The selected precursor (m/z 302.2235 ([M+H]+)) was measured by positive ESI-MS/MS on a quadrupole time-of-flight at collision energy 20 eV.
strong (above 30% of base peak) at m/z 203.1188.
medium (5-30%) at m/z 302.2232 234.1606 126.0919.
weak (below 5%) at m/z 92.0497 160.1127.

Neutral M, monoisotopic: 301.2154. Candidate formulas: C18H27N3O (+2.7 ppm), C16H32NO2P (-2.8 ppm), C8H25F2N9O (+4.0 ppm), C13H27F4N3 (+7.0 ppm), C15H31N3OS (-8.5 ppm); 8 CHNOPSFCl formulas within 10 ppm. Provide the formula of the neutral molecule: C18H27N3O. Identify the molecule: N-cyclopentyl-N-methyl-4-[(pyridin-3-yl)methyl]piperidine-1-carboxamide. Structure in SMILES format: CN(C(=O)N1CCC(Cc2cccnc2)CC1)C1CCCC1.
